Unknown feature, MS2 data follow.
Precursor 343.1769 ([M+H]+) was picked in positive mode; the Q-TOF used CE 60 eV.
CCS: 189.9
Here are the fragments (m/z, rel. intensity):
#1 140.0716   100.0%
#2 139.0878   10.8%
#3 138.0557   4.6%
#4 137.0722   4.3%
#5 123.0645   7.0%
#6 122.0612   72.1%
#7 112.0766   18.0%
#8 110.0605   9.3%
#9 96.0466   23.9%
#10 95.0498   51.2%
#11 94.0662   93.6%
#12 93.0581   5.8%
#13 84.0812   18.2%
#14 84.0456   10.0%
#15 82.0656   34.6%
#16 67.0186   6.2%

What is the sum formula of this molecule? C18H22N4O3. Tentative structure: O=C(C=C1CCC1)N1CC(N2CC(c3nc(C4CC4)no3)CC2=O)C1.
